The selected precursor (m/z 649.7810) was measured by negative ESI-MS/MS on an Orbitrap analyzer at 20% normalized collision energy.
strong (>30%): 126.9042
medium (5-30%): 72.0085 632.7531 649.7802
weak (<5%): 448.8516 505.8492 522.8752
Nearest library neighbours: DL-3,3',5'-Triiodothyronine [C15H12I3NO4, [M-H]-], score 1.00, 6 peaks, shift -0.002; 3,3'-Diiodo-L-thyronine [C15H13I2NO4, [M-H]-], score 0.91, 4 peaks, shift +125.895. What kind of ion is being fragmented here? [M-H]-. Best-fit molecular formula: C15H12I3NO4. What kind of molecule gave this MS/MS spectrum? Amino acids, peptides, and analogues. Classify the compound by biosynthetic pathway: Amino acids and Peptides; Small peptides; Aminoacids. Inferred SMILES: Ic1cc(CC(N)C(=O)O)cc(I)c1Oc1ccc(O)c(I)c1. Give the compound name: liothyronine. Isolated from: Homo sapiens.
